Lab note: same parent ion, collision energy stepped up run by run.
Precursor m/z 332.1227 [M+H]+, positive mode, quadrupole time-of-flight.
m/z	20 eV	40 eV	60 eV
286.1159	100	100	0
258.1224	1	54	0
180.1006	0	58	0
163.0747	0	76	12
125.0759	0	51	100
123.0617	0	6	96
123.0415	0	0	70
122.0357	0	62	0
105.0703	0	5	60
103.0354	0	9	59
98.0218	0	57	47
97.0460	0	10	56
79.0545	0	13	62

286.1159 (C13H15F3N3O+) is most intense at low collision energy but is overtaken by 125.0759 (C8H10F+) at high collision energy.
1. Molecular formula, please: C14H16F3N3O3
2. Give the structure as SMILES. O=C(O)c1cnc(C(=O)NC(C2CCCCC2)C(F)(F)F)cn1
